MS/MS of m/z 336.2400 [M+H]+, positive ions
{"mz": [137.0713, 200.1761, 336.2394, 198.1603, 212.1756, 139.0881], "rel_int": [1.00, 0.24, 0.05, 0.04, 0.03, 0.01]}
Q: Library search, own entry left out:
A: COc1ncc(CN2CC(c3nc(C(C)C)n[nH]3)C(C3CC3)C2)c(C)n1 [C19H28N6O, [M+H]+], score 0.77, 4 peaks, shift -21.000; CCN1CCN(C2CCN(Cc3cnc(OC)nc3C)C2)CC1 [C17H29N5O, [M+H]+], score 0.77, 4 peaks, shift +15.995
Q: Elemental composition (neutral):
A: C17H29N5O2
Q: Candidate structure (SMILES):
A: CCC(C)NC(=O)CN1CCN(Cc2cnc3n2CCOC3)CC1
Q: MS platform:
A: Bruker timsTOF Pro 2
Q: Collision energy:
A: 20 eV
Q: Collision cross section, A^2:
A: 191.8
